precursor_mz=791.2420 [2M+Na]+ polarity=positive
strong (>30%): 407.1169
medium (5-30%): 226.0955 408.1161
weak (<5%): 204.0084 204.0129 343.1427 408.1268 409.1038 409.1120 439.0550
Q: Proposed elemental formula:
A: C19H20N4O3S
Q: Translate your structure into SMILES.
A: CCN(Cc1nc2ccccc2c(=O)[nH]1)C(=O)CNC(=O)c1ccc(C)s1
Q: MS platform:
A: Bruker timsTOF Pro 2
Q: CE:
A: 60 eV
Q: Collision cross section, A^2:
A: 261.2
